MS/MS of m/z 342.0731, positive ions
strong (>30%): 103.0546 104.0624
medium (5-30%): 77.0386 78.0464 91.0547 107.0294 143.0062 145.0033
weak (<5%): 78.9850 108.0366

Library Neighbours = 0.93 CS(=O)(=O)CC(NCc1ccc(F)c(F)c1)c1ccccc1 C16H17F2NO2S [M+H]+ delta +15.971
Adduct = [M+H]+
Formula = C16H17ClFNO2S
Diagnostic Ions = 91.0547 = benzyl/tropylium, 77.0386 = phenyl
Rdbe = 8
Smiles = N(Cc1ccc(Cl)c(F)c1)C(CS(C)(=O)=O)c1ccccc1
Instrument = Bruker timsTOF Pro 2
Collision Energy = 60 eV
Ccs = 177.7
